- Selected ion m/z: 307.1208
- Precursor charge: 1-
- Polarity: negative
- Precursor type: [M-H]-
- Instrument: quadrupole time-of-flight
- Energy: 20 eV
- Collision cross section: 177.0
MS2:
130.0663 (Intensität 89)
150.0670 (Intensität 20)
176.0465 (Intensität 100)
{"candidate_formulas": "C11H21ClF4N2O (+0.7 ppm), C17H16N4O2 (+2.4 ppm), C15H21N2O3P (-2.9 ppm), C9H21ClN8S (-5.7 ppm); 35 CHNOPSFCl formulas within 10 ppm", "formula": "C17H16N4O2", "smiles": "Cc1[nH]c2ccccc2c1C(=O)NCC(=O)Nc1ccccn1"}
